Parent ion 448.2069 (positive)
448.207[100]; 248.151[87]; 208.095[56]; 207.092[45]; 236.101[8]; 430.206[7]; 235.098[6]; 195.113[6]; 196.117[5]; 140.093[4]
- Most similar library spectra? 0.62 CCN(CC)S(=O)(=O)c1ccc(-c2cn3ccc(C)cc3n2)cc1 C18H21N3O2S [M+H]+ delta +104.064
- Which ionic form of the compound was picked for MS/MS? [M+H]+
- Which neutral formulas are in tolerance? C16H30N7O6P (+0.2 ppm), C21H24F3N7O (+0.4 ppm), C20H37ClF3NS2 (-2.6 ppm), C15H35ClFN7OS2 (-4.7 ppm), C18H39ClNO5PS (+4.7 ppm); 78 CHNOPSFCl formulas within 5 ppm
- What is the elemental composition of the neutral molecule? C21H24F3N7O
- Which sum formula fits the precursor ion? C21H25F3N7O+
- Product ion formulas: 248.151 C12H18N5O+, 207.092 C14H11N2+, 140.093 C5H10N5+
- Functional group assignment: amide, nitrile, benzene ring, trifluoromethyl
- In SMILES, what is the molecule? c1(C(F)(F)F)cc(C#N)ccc1CNC(=O)C1CCCC(Nc2nc(C)nc(NC)n2)C1
- Instrument: Orbitrap ID-X
- Which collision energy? NCE 20%
